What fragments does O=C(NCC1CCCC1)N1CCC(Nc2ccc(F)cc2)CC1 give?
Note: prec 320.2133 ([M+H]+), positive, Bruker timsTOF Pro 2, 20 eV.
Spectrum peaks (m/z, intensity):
84.081/100 C5H10N+
176.087/3 C11H11FN+
193.077/22 C10H10FN2O+
195.130/29 C11H16FN2+
209.165/48 C12H21N2O+
221.109/32 C12H14FN2O+
320.214/61 C18H27FN3O+
Collision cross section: 179.8
